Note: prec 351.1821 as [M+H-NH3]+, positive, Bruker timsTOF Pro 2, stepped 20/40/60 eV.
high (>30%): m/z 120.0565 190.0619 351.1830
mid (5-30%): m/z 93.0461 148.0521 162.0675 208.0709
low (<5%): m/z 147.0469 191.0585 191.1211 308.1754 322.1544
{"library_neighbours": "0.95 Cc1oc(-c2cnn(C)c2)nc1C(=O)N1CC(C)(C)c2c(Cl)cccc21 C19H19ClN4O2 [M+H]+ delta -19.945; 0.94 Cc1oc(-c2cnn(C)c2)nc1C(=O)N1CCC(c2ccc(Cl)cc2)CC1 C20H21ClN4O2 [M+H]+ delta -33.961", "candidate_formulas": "C14H31Cl2N7 (-1.2 ppm), C20H25N5O2 (+1.5 ppm), C17H35ClNO3P (-8.0 ppm); 35 CHNOPSFCl formulas within 10 ppm", "formula": "C20H25N5O2", "precursor_ion": "C20H23N4O2+", "fragments": "190.0619 C9H8N3O2+, 162.0675 C8H8N3O+, 120.0565 C6H6N3+", "name": "N-{2-amino-2-[4-(propan-2-yl)phenyl]ethyl}-5-methyl-2-(1-methyl-1H-pyrazol-4-yl)-1,3-oxazole-4-carboxamide", "smiles": "Cc1oc(-c2cnn(C)c2)nc1C(=O)NCC(N)c1ccc(C(C)C)cc1"}
